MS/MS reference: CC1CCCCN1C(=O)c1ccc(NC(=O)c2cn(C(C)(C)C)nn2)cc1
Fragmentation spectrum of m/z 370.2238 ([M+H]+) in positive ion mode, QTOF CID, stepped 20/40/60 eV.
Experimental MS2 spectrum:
strong (>30%): 314.163 [C16H20N5O2+] 370.225 [C20H28N5O2+]
medium (5-30%): 130.030 [C8H4NO+] 146.024 [C8H4NO2+] 159.056 [C9H7N2O+] 187.051 [C10H7N2O2+] 215.057 [C10H7N4O2+] 229.134 [C14H17N2O+]
CCS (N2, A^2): 204.0
